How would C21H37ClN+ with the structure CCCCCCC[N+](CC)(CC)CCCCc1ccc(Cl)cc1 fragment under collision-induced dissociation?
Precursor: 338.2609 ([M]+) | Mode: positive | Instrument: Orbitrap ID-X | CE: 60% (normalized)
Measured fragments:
57.0697/20 <C4H9+>
72.0806/28 <C4H10N+>
74.0962/13 <C4H12N+>
86.0962/58 <C5H12N+>
125.0151/100 <C7H6Cl+>
156.1747/5 <C10H22N+>
172.2061/5 <C11H26N+>
224.1206/7 <C13H19ClN+>
